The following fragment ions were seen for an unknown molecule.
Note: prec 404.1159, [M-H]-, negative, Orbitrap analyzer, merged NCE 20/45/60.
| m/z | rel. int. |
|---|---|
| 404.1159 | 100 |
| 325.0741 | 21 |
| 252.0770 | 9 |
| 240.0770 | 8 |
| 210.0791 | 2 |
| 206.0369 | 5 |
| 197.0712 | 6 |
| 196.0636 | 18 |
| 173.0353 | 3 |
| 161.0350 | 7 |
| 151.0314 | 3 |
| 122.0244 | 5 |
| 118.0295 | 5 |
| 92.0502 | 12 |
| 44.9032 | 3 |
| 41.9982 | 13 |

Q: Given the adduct [M-H]-, what is the neutral mass? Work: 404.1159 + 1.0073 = 405.1232 Da.
Taking C23H20ClN3O2 from the 75 candidates at 5 ppm (-3.0 ppm error, RDBE 15).
Reading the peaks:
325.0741 C18H14ClN2O2-, loss of C5H5N
252.0770 C14H10N3O2-, loss of C9H9Cl
240.0770 C13H10N3O2-, loss of C10H9Cl
92.0502 C6H6N-, loss of C17H13ClN2O2
41.9982 CNO-, loss of C22H19ClN2O; cyanate
Bond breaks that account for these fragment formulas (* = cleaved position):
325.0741 *C(=O)Nc1ccc(C(=O)NCC2(c3ccc(Cl)cc3)CC2)cc1
252.0770 *CNC(=O)c1ccc(NC(=O)c2ccncc2)cc1
240.0770 *NC(=O)c1ccc(NC(=O)c2ccncc2)cc1
92.0502 *Nc1ccc(*)cc1
Formula C23H20ClN3O2 - structure O=C(NCC1(c2ccc(Cl)cc2)CC1)c1ccc(NC(=O)c2ccncc2)cc1.
